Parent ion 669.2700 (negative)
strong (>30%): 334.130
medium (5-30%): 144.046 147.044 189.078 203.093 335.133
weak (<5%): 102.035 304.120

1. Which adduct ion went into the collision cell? [2M-H]-
2. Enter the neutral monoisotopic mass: 335.1382
3. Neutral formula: C18H17N5O2
4. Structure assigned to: 3-[4-({7-oxo-4H,7H-pyrazolo[1,5-a]pyrimidin-5-yl}methyl)morpholin-2-yl]benzonitrile
5. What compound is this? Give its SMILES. N#Cc1cccc(C2CN(Cc3cc(=O)n4nccc4[nH]3)CCO2)c1
6. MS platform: Bruker timsTOF Pro 2
7. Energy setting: 60 eV
8. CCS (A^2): 255.8
